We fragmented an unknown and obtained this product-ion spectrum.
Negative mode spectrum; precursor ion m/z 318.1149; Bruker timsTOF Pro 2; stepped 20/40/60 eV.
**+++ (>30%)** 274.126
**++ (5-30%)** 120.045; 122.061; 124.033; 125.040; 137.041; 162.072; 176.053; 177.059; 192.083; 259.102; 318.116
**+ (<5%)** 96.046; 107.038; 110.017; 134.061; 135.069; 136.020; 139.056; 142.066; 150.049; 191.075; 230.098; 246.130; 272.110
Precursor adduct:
[M-H]-
What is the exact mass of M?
319.1220
Main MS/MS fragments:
274.126 C16H17FNO2-; 192.083 C11H11FNO-; 137.041 C8H6FO-
What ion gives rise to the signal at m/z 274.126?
C16H17FNO2-
What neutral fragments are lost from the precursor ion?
CO2 (carbon dioxide) to 274.126
Provide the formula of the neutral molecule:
C17H18FNO4
Sum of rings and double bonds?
9
Notes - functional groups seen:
carboxylic acid; methoxy; tertiary amine; benzene ring; pyrrolidine; furan; aryl fluoride
Please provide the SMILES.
COc1ccc(C2CCCN2Cc2ccoc2C(=O)O)cc1F
